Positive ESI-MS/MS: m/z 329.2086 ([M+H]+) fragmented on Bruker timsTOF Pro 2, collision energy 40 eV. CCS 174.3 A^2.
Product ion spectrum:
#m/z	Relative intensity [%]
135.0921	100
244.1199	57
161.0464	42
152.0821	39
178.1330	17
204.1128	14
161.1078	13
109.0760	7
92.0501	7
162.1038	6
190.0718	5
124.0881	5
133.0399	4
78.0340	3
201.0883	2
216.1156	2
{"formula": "C17H24N6O", "name": "4-(4-methylpyridin-2-yl)-N-(1,3,5-trimethyl-1H-pyrazol-4-yl)piperazine-1-carboxamide", "smiles": "Cc1ccnc(N2CCN(C(=O)Nc3c(C)nn(C)c3C)CC2)c1"}
